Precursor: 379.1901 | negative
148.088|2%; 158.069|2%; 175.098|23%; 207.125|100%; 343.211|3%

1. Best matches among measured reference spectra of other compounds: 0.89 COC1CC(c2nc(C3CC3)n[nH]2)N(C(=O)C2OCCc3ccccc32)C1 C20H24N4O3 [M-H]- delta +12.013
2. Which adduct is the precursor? [M+Cl]-
3. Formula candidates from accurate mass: C19H28N4O2 (-1.5 ppm), C16H29FN4O3 (-4.9 ppm), C11H29FN6O5 (+6.8 ppm); 23 CHNOPSFCl formulas within 10 ppm
4. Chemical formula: C19H28N4O2
5. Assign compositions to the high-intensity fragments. 343.211 C19H27N4O2-, 207.125 C10H15N4O-, 175.098 C9H11N4-
6. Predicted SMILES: COC1CC(c2nc(C3CC3)n[nH]2)N(C(=O)C=C2CCC(C)CC2)C1
7. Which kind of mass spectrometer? Bruker timsTOF Pro 2
8. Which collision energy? 40 eV
9. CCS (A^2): 277.9
